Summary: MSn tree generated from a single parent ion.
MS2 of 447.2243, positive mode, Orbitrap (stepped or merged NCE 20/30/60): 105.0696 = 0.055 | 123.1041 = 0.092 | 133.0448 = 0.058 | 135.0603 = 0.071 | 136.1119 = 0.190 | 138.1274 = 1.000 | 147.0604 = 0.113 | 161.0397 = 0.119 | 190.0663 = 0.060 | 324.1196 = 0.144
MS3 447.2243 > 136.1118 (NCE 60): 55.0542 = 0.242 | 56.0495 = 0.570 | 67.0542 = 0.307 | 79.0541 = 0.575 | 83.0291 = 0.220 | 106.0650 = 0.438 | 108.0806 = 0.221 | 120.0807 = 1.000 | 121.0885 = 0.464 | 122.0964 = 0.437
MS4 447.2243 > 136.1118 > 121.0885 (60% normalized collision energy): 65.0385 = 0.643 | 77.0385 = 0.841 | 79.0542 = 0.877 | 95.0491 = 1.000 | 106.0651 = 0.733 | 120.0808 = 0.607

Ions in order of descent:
C28H29F2N2O+ -(C19H15F2NO)-> C9H14N+ -(CH3)-> C8H11N+
{"adduct": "[M+H-H2O]+", "formula": "C28H30F2N2O2", "smiles": "C1(C)(C)C=C(CN2CC(=Cc3ccc(F)cc3)C(=O)C(=Cc3ccc(F)cc3)C2)C(C)(C)N1O"}
